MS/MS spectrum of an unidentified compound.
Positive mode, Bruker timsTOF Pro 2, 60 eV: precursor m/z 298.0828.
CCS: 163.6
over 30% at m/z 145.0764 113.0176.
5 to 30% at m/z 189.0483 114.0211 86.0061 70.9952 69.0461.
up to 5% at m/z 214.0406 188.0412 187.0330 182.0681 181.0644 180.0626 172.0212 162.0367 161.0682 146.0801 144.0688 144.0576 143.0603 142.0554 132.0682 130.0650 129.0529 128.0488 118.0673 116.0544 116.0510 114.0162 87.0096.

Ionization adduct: [M+H]+
MS2 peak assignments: 189.0483 C10H9N2S+, 187.0330 C10H7N2S+, 86.0061 C3H4NS+
Loss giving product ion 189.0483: C3H5F2NO
Write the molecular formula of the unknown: C13H13F2N3OS
Total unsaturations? 8
Substructures: amide; aniline nitrogen; benzene ring; thiazole
Proposed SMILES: CC(=O)Nc1nc(CNc2cccc(C(F)F)c2)cs1
Assigned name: N-[4-({[3-(difluoromethyl)phenyl]amino}methyl)-1,3-thiazol-2-yl]acetamide
